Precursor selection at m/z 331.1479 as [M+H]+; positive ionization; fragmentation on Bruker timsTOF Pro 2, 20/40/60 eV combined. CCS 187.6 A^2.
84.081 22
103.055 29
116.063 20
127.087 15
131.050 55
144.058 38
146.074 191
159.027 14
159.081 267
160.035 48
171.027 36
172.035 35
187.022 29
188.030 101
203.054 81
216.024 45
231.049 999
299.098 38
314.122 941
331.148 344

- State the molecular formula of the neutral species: C18H22N2O2S
- Anyone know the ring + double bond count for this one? 9
- Name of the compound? 1-{1-[4-(4-methoxyphenyl)-5-methylthiophene-2-carbonyl]pyrrolidin-2-yl}methanamine
- Canonical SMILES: COc1ccc(-c2cc(C(=O)N3CCCC3CN)sc2C)cc1
